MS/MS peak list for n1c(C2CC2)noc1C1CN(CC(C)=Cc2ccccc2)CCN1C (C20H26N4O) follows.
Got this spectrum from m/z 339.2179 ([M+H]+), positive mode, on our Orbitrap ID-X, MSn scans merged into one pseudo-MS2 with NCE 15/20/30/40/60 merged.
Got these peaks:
mz: 63.023; abundance: 2; ion: C5H3+ | mz: 65.038; abundance: 18; ion: C5H5+ | mz: 70.065; abundance: 3; ion: C4H8N+ | mz: 91.054; abundance: 72; ion: C7H7+ | mz: 97.076; abundance: 12; ion: C5H9N2+ | mz: 99.091; abundance: 5; ion: C5H11N2+ | mz: 115.054; abundance: 10; ion: C9H7+ | mz: 116.062; abundance: 10; ion: C9H8+ | mz: 129.070; abundance: 9; ion: C10H9+ | mz: 131.085; abundance: 100; ion: C10H11+ | mz: 170.129; abundance: 6 | mz: 229.170; abundance: 43; ion: C15H21N2+ | mz: 339.218; abundance: 11; ion: C20H27N4O+
